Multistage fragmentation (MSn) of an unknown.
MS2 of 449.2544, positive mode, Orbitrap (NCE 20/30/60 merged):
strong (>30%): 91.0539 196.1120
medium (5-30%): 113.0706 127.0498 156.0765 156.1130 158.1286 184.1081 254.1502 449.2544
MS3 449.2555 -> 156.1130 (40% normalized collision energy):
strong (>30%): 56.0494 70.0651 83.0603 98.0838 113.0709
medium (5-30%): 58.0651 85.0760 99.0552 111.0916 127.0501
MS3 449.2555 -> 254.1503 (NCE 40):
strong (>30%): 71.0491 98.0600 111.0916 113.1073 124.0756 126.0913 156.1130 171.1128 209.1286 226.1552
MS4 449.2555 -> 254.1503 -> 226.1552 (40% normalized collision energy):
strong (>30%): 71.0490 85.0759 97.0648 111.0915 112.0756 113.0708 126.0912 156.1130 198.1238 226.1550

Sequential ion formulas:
C26H33N4O3+ -(C19H19NO2)-> C7H14N3O+
C26H33N4O3+ -(C14H13N)-> C12H20N3O3+ -(CO)-> C11H20N3O2+
ADDUCT: [M+H]+
FORMULA: C26H32N4O3
SMILES: NC(=O)CN1CCCN(C(=O)C2CCC(=O)N(Cc3ccccc3)C2c2ccccc2)CC1
